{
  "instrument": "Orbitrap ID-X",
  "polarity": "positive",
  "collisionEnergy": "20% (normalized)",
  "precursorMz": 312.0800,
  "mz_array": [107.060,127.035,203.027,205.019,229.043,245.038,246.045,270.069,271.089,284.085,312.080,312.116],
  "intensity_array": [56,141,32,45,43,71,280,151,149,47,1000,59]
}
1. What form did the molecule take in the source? [M+H]+
2. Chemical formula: C16H13N3O2S
3. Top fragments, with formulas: 284.085 C15H14N3OS+, 270.069 C14H12N3OS+, 246.045 C12H10N2O2S+, 245.038 C12H9N2O2S+, 229.043 C12H9N2OS+, 203.027 C10H7N2OS+
4. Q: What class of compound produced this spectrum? Organoheterocyclic compounds > Thienopyrimidines
5. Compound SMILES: Cc1ccc(-c2csc3nc(C)n(-n4cccc4)c(=O)c23)o1
